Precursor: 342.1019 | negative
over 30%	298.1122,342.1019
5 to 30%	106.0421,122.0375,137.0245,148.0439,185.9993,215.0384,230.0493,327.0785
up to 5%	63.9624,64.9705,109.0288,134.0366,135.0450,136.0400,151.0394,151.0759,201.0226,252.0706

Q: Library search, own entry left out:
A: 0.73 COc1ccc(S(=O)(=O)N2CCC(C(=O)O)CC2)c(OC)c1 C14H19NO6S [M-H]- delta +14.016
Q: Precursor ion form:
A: [M-H]-
Q: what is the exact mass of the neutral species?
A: 343.1090
Q: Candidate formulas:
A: C13H15F2N5O4 (-0.1 ppm), C15H21NO6S (+0.6 ppm), C11H18ClN9S (-0.8 ppm), C14H11F2N9 (-4.0 ppm), C12H23Cl2N3O4 (+7.6 ppm); 66 CHNOPSFCl formulas within 10 ppm
Q: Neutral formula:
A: C15H21NO6S
Q: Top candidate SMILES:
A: c1c(C)c(OC)cc(S(=O)(=O)N2CCC(C(=O)O)CC2)c1OC
Q: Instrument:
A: Bruker timsTOF Pro 2
Q: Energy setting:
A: 20/40/60 eV combined
Q: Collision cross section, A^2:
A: 179.0
